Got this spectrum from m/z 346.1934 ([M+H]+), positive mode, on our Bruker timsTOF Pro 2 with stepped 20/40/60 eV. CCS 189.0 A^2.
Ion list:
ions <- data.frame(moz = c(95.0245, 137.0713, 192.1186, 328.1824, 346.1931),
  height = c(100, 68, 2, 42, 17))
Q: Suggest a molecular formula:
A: C19H24FN3O2
Q: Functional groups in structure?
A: amide; alcohol; benzene ring; piperidine; pyrazole; aryl fluoride
Q: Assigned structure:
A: CC(C)n1cc(C(=O)N2CCC(O)(Cc3cccc(F)c3)CC2)cn1
